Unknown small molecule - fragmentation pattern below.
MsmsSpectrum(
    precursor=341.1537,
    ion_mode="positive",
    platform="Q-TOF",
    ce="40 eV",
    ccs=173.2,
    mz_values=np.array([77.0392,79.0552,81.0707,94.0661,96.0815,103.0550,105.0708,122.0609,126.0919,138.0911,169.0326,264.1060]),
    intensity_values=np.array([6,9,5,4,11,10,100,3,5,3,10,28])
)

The [M+H]+ assignment implies a neutral mass of 341.1537 - 1.0073 = 340.1464 Da.
Of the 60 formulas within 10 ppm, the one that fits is C16H24N2O4S (+2.2 ppm, RDBE 6).
Breaking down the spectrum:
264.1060 C14H18NO2S+, loss of C2H7NO2
169.0326 C8H9O2S+, loss of C8H16N2O2
126.0919 C7H12NO+, loss of C9H13NO3S
105.0708 C8H9+, loss of C8H16N2O4S
103.0550 C8H7+, loss of C8H18N2O4S
96.0815 C6H10N+, loss of C10H15NO4S
81.0707 C6H9+, loss of C10H16N2O4S
79.0552 C6H7+, loss of C10H18N2O4S
77.0392 C6H5+, loss of C10H20N2O4S; phenyl
Give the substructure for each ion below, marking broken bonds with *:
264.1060 *CC1(*)CCCN(S(=O)(=O)c2ccccc2CC)C1
169.0326 *S(=O)(=O)c1ccccc1CC
105.0708 *c1ccccc1CC
103.0550 *c1ccccc1CC
Name: 2-[1-(2-ethylbenzenesulfonyl)-3-hydroxypiperidin-3-yl]-N-methylacetamide; Formula: C16H24N2O4S; SMILES: C1(O)(CC(=O)NC)CCCN(S(=O)(=O)c2ccccc2CC)C1
Similar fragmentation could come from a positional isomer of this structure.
